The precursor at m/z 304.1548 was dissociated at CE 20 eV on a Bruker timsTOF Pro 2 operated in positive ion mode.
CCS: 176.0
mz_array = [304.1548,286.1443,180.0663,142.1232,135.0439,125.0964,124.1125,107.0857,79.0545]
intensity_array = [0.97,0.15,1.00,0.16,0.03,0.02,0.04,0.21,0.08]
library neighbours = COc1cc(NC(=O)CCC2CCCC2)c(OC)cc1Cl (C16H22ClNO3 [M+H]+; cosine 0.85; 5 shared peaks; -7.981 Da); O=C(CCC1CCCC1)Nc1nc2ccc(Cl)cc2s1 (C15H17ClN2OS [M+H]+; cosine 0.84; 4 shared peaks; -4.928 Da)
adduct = [M+H]+
formula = C17H21NO4
groups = carboxylic acid, amide, alcohol, benzene ring
name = 4-({[(1R,3R,5S,8S)-8-hydroxybicyclo[3.2.1]octan-3-yl]carbamoyl}methyl)benzoic acid
smiles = O=C(Cc1ccc(C(=O)O)cc1)NC1CC2CCC(C1)C2O
